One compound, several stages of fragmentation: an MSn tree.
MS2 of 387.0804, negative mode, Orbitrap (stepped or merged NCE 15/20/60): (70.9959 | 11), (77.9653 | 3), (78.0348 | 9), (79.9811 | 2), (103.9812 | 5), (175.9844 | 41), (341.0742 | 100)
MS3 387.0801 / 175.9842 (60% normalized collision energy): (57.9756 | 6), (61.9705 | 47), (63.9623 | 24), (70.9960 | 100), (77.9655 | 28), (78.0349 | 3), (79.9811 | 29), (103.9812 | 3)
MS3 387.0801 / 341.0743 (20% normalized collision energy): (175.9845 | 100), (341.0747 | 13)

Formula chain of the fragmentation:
C14H19N4O5S2-, minus C9H13N3O3 gives C5H6NO2S2-
C14H19N4O5S2-, minus CH2O2 gives C13H17N4O3S2-
By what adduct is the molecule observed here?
[M+HCOO]-
Molecular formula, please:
C13H18N4O3S2
Elucidated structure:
Cc1cc(S(N)(=O)=O)sc1C(=O)NCCCn1ccnc1C
